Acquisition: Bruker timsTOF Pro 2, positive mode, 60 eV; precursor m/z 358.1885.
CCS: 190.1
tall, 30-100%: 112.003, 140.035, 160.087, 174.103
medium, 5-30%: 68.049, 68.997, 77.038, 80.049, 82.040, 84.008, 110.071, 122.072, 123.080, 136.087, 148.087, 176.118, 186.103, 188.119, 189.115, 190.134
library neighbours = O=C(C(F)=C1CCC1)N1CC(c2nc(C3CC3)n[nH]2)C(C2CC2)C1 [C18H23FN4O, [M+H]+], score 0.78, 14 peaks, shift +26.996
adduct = [M+H]+
neutral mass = 357.1801
formula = C18H23N5O3
fragments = 160.087 C9H10N3+; 140.035 C6H6NO3+; 112.003 C4H2NO3+
groups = amide; pyrrolidine
smiles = CCOc1cc(C(=O)N2CC(c3nc(C4CC4)n[nH]3)C(C3CC3)C2)on1
